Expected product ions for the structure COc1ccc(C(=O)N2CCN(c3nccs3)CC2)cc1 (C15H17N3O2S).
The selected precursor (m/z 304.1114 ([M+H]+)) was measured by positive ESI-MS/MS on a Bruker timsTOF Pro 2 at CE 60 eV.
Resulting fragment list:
+++ (over 30%): m/z 77.0388 [C6H5+],92.0259,135.0447 [C8H7O2+],107.0497 [C7H7O+]
++ (5 to 30%): m/z 79.0543 [C6H7+]
